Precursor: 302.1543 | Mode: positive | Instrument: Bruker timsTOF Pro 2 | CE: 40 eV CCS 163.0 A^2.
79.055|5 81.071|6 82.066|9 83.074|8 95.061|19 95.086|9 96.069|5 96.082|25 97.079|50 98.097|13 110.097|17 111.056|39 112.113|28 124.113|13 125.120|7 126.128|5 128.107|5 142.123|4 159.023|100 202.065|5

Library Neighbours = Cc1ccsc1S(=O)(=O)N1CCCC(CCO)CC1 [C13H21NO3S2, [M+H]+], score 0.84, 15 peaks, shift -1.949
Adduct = [M+H]+
Neutral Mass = 301.1460
Candidate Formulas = C21H19NO (+1.2 ppm), C9H22F2N5O2P (-3.0 ppm), C13H23N3O3S (+3.4 ppm), C10H21F2N3O5 (+7.0 ppm), C10H19N7O4 (-9.4 ppm); 27 CHNOPSFCl formulas within 10 ppm
Formula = C13H23N3O3S
Smiles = n1(C)ncc(C)c1S(=O)(=O)N1CCCC(CCO)CC1
